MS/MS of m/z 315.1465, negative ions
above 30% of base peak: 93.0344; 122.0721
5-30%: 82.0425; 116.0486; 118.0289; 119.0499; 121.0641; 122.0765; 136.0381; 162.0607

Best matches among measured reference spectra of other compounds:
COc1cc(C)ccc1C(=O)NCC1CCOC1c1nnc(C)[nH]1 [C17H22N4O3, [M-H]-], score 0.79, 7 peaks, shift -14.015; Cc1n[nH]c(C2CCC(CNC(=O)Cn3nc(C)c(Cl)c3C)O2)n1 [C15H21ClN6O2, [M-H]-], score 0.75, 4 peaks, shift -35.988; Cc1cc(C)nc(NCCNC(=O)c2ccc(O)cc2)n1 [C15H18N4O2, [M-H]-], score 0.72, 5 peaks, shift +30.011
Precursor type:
[M-H]-
Elemental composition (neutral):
C16H20N4O3
Q: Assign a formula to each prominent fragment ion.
122.0721 C6H8N3-, 119.0499 C8H7O-, 118.0289 C7H4NO-, 93.0344 C6H5O-, 82.0425 C3H4N3-
Annotated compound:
2-methoxy-N-{[(2R,5S)-5-(3-methyl-1H-1,2,4-triazol-5-yl)oxolan-2-yl]methyl}benzamide
Canonical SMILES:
C(NC(=O)c1ccccc1OC)C1CCC(c2nc(C)n[nH]2)O1
Which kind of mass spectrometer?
Bruker timsTOF Pro 2
Energy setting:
60 eV
CCS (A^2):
173.4
